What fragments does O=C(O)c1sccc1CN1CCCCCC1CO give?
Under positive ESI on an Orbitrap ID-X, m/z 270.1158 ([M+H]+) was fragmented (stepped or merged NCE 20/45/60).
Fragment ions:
44.0493 2
85.0102 33
97.0103 8
112.1118 7
113.0051 3
128.1068 4
130.1224 10
138.9845 4
141.0002 83
270.1159 100
